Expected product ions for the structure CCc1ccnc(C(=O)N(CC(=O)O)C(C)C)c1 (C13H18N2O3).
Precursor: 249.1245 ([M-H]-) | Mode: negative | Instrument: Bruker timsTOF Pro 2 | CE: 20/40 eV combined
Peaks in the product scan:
TALL, above 30% of base peak: 106.0668 [C7H8N-]	161.1085 [C10H13N2-]	175.1239 [C11H15N2-]	177.1392 [C11H17N2-]	249.1248 [C13H17N2O3-]. SHORT, below 5%: 131.0617 [C8H7N2-].
Ion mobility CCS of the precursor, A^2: 160.5
